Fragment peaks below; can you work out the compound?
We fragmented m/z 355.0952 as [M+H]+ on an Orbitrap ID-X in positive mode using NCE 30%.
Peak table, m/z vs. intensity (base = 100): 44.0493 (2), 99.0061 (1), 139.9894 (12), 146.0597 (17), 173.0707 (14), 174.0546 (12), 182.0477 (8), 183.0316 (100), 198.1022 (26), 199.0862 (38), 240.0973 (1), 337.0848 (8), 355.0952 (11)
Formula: C18H15ClN4O2
Smiles: O=C(NCCNC(=O)c1cccnc1Cl)c1ccc2ccccc2n1
